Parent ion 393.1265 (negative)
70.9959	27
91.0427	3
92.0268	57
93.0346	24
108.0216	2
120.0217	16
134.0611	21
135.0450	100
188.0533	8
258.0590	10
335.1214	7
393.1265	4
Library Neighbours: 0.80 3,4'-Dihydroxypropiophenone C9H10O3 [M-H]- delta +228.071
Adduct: [M-H]-
Formula: C22H22N2O3S
Fragments: 335.1214 C20H19N2OS-; 258.0590 C14H12NO2S-; 188.0533 C11H10NS-; 135.0450 C8H7O2-; 134.0611 C8H8NO-; 120.0217 C7H4O2-; 93.0346 C6H5O-; 92.0268 C6H4O-
Groups: amide, ketone, benzene ring, thiazole
Smiles: CC(=O)c1ccc(OCC(=O)NCc2sc(-c3ccccc3C)nc2C)cc1
Instrument: Orbitrap ID-X, MSn scans merged into one pseudo-MS2
Collision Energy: merged NCE 20/30/40/60
